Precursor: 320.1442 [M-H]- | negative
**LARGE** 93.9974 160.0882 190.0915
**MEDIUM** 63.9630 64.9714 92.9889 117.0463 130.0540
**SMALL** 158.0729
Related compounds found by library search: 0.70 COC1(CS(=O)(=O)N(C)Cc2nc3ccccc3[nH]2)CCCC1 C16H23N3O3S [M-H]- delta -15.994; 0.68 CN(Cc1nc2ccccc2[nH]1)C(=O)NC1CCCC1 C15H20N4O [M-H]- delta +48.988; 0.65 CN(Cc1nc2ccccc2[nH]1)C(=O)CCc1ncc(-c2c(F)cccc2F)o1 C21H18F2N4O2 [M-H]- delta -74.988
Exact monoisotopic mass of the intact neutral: 321.1511
Empirical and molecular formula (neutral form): C16H23N3O2S
Top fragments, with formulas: 190.0915 C8H16NO2S-; 160.0882 C9H10N3-; 93.9974 CH4NO2S-
Key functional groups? sulfonamide; benzene ring; imidazole
Canonical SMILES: CN(Cc1nc2ccccc2[nH]1)S(=O)(=O)CCC1CCCC1
Instrument: Bruker timsTOF Pro 2
CE: 40 eV
Collision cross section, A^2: 172.1
